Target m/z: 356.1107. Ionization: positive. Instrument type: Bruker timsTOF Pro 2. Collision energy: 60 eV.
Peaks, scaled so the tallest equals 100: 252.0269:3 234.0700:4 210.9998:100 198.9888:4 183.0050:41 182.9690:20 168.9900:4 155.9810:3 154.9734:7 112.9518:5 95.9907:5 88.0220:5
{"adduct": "[M+H]+", "formula": "C15H21N3O3S2", "smiles": "C(C)N(CC)c1nc2sc(C(=O)NC(C)(C)C(=O)OC)cc2s1"}
